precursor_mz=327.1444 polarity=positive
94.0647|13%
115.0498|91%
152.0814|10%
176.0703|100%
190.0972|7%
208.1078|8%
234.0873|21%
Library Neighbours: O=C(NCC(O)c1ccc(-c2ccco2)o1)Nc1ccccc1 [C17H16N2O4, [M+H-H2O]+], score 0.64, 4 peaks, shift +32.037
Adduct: [M+H]+
Candidate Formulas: C13H22F3N2O2P (+0.1 ppm), C14H22ClF3N2O (-0.5 ppm), C13H23FO8 (-1.8 ppm), C17H18N4O3 (-2.4 ppm), C10H15FN10O2 (+2.4 ppm); 25 CHNOPSFCl formulas within 5 ppm
Formula: C17H18N4O3
Precursor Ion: C17H19N4O3+
Fragments: 234.0873 C11H12N3O3+; 176.0703 C10H10NO2+; 115.0498 C4H7N2O2+
Rdbe: 11
Smiles: c1ccccc1NC(=O)CCC(=O)NNC(=O)Nc1ccccc1
Name: 2-(4-anilino-4-oxobutanoyl)-N-phenylhydrazinecarboxamide
Instrument: Orbitrap ID-X
Collision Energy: NCE 20%
